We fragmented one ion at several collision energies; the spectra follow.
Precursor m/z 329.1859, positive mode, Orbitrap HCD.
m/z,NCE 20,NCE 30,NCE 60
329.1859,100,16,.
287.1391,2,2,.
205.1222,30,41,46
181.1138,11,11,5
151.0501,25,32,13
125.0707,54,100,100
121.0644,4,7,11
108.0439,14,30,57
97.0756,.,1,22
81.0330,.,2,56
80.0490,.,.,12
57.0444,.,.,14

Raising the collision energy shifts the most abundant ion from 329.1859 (C19H25N2O3+) to 125.0707 (C6H9N2O+).
{"adduct": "[M+H]+", "formula": "C19H24N2O3", "smiles": "CC(=NNC(=O)c1cc(C(C)C)cc(C(C)C)c1O)c1ccco1"}
